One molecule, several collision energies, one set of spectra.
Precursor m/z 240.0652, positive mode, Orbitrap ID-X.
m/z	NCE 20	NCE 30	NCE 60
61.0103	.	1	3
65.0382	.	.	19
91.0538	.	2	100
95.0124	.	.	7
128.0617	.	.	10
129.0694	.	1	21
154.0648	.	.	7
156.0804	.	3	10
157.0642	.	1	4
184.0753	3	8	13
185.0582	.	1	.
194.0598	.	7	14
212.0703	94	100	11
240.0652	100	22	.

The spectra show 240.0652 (C14H10NO3+) as the strongest signal at low energy, with 91.0538 (C7H7+) taking its place at high energy.
1. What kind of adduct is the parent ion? [M+H-H2O]+
2. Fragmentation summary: 212.0703 C13H10NO2+; 194.0598 C13H8NO+; 184.0753 C12H10NO+; 156.0804 C11H10N+; 91.0538 C7H7+; 65.0382 C5H5+
3. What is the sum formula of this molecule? C14H11NO4
4. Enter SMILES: O=C(O)c1occc1CN1C(=O)Cc2ccccc21
